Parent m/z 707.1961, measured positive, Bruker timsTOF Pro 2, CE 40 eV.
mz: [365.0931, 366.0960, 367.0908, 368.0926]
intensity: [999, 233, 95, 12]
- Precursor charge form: [2M+Na]+
- Predicted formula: C18H18N2O3S
- Ion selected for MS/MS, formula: C36H36N4NaO6S2+
- Equivalents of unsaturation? 11
